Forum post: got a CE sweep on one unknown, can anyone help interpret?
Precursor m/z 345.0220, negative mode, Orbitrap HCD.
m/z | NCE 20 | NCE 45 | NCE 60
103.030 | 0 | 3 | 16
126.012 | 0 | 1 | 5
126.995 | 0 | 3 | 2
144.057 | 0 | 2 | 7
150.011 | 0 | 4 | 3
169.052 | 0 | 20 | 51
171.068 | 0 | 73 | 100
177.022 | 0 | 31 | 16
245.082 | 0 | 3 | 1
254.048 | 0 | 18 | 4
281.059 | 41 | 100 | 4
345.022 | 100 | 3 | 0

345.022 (C15H10ClN4O2S-) is most intense at low collision energy but is overtaken by 171.068 (C9H7N4-) at high collision energy.
1. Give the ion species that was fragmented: [M-H]-
2. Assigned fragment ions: 171.068 C9H7N4-, 169.052 C9H5N4-
3. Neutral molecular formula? C15H11ClN4O2S
4. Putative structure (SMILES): O=S(=O)(Nc1ccc(-c2cncnc2)cn1)c1cccc(Cl)c1
